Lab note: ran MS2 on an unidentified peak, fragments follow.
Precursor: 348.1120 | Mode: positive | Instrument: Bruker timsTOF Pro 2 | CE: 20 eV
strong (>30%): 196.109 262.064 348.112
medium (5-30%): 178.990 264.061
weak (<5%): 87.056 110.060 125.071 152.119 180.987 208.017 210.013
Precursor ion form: [M+H]+. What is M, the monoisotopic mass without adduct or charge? 347.1037. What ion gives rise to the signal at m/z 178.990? C9H4ClO2+. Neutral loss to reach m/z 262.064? C3H6N2O. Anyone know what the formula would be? C17H18ClN3O3. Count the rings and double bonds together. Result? 10. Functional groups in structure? amide; urea; benzene ring; piperidine; furan; aryl chloride. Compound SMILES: O=C(c1cc2cc(Cl)ccc2o1)N1CCC(N2CCNC2=O)CC1. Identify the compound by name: 1-[1-(5-chloro-1-benzofuran-2-carbonyl)piperidin-4-yl]imidazolidin-2-one.
